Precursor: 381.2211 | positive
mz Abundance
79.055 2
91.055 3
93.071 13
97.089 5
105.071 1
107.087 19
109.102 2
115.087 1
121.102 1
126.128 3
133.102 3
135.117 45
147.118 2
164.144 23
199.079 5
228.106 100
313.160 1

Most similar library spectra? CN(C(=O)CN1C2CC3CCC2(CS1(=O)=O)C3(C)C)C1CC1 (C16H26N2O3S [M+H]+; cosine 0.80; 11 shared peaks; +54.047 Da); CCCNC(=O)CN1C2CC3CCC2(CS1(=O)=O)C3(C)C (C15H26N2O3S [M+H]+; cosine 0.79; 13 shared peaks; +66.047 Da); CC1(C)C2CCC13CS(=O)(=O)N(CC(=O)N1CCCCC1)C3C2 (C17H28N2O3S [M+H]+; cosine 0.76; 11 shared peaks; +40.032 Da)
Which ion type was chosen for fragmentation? [M+H]+
What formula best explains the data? C20H32N2O3S
Translate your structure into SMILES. CC1(C)C2CCC13CS(=O)(=O)N(CC(=O)N(C1CCCC1)C1CC1)C3C2
Instrument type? Bruker timsTOF Pro 2
Energy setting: 40 eV
CCS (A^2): 190.7
